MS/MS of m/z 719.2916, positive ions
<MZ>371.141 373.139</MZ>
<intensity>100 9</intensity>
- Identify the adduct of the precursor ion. [2M+Na]+
- Chemical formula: C18H24N2O3S
- MS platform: Bruker timsTOF Pro 2
- Collision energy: 40 eV
- Collision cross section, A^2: 255.5
